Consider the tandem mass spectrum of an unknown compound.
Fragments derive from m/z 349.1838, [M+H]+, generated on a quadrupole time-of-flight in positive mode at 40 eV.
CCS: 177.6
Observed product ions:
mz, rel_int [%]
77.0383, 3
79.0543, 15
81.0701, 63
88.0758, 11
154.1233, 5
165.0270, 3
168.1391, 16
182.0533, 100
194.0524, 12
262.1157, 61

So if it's [M+H]+, the molecule itself is 349.1838 - 1.0073 = 348.1765 Da.
How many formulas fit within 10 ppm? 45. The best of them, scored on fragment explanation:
C13H28N6OS2 -0.2 ppm, 100%
C18H22F2N4O +1.0 ppm, 100%
C13H20N10O2 -1.6 ppm, 100%
C12H24N6O6 +2.3 ppm, 100%
Coverage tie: C18H22F2N4O and C13H20N10O2. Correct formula C18H22F2N4O, mass error +1.0 ppm, RDBE 9.
Peak-by-peak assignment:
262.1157 C14H14F2N3+, loss of morpholine (C4H9NO)
182.0533 C8H6F2N3+, loss of C10H17NO
168.1391 C10H18NO+, loss of C8H5F2N3
81.0701 C6H9+, loss of C12H14F2N4O
79.0543 C6H7+, loss of C12H16F2N4O
Solution: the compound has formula C18H22F2N4O and SMILES Fc1cc2ncnc(NCC3(N4CCOCC4)CCCC3)c2cc1F.
